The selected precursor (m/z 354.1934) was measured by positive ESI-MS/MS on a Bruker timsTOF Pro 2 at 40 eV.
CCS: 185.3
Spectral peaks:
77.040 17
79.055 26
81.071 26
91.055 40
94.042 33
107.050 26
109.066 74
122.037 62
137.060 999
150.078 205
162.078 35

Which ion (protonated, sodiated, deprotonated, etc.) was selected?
[M+H]+
Chemical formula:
C19H23N5O2
Proposed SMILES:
COc1cccc(CNc2ncnc3c2cnn3C)c1OC1CCCC1
